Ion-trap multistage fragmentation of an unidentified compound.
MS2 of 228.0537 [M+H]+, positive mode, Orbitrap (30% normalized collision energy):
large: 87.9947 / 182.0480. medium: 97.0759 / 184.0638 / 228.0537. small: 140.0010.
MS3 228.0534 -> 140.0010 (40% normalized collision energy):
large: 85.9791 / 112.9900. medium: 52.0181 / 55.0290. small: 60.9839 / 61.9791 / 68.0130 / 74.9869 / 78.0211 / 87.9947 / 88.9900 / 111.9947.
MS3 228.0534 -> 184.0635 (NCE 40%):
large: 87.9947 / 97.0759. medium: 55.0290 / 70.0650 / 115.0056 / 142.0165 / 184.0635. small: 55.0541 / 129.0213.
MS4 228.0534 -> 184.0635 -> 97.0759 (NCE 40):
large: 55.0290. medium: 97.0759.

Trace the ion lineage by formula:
C9H11ClN3O2+ -(C4H8O2)-> C5H3ClN3+
C9H11ClN3O2+ -(CO2)-> C8H11ClN3+
{"formula": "C9H10ClN3O2", "smiles": "O=C(O)c1nc(N2CCCC2)ncc1Cl"}
